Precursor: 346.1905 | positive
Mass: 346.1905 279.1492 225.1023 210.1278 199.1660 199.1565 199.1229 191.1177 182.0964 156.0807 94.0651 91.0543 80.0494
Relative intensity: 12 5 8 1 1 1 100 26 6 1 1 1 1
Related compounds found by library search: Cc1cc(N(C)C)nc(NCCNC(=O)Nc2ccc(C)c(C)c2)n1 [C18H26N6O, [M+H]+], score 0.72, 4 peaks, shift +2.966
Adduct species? [M+H]+
Which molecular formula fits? C22H23N3O
Parent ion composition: C22H24N3O+
Label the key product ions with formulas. 279.1492 C18H19N2O+, 225.1023 C14H13N2O+, 199.1229 C13H15N2+, 191.1177 C11H15N2O+, 182.0964 C13H12N+
Structure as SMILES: Cc1ccc(NC(=O)N2CCn3cccc3C2c2ccccc2)cc1C
Instrument: Orbitrap ID-X
CE: NCE 20
